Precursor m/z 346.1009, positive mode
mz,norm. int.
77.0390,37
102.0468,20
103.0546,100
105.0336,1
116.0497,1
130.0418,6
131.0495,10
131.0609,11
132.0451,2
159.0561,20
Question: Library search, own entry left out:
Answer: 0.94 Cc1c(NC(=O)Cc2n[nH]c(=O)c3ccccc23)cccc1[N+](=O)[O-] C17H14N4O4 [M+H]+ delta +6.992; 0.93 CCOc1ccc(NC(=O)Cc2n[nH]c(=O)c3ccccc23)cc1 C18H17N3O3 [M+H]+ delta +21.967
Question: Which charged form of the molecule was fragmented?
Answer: [M+H]+
Question: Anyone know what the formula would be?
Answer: C17H13F2N3O3
Question: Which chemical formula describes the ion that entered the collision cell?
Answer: C17H14F2N3O3+
Question: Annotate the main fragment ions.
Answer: 131.0609 C8H7N2+, 77.0390 C6H5+
Question: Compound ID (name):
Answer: N-[2-(difluoromethoxy)phenyl]-2-(4-oxo-3,4-dihydrophthalazin-1-yl)acetamide
Question: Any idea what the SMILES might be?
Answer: FC(F)Oc1ccccc1NC(=O)Cc1n[nH]c(=O)c2ccccc12
Question: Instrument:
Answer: Bruker timsTOF Pro 2
Question: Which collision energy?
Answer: 60 eV
Question: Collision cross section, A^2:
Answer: 176.9
